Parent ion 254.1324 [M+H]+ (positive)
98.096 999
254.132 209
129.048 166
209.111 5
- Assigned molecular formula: C12H19N3OS
- Fragment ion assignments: 129.048 C5H9N2S+, 98.096 C6H12N+
- Double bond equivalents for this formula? 5
- Candidate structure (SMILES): CCC1(C(=O)Nc2nc(C)c(C)s2)CCCN1
- Instrument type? Orbitrap ID-X
- Energy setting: 20% (normalized)
